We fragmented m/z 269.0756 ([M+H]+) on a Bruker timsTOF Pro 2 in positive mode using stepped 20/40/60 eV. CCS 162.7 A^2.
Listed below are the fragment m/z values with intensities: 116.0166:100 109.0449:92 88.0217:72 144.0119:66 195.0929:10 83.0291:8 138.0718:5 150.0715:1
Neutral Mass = 268.0682
Precursor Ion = C12H14FN2O2S+
Fragments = 195.0929 C10H12FN2O+, 144.0119 C5H6NO2S+, 116.0166 C4H6NOS+, 109.0449 C7H6F+, 88.0217 C3H6NS+
Diagnostic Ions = 109.0449 = fluorobenzyl
Formula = C12H13FN2O2S
Rdbe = 7
Groups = amide; lactam; thioether; benzene ring; aryl fluoride
Smiles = O=C(CN1CSCC1=O)NCc1cccc(F)c1
